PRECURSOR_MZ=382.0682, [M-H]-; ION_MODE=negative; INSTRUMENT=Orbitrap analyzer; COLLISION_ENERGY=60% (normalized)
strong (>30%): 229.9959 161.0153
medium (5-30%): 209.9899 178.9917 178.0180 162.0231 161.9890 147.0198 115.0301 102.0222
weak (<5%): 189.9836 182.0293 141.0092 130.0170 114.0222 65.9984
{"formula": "C16H15F2N3O4S", "fragments": "178.9917 C7H3N2O2S-, 161.9890 C7H2N2OS-, 161.0153 C8H2FN2O-", "name": "pantoprazole", "smiles": "COc1ccnc(C[S+]([O-])c2nc3ccc(OC(F)F)cc3[nH]2)c1OC"}
